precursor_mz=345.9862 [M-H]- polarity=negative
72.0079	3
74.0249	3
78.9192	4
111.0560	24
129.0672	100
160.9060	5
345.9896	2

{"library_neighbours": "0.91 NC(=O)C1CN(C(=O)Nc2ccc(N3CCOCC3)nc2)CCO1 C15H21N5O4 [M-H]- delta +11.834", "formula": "C11H14BrN3O3S", "precursor_ion": "C11H13BrN3O3S-", "diagnostic_ions": "78.9192 = bromide", "smiles": "NC(=O)C1CN(C(=O)NCc2cc(Br)cs2)CCO1", "instrument": "Bruker timsTOF Pro 2", "collision_energy": "stepped 20/40/60 eV", "ccs": "169.7"}
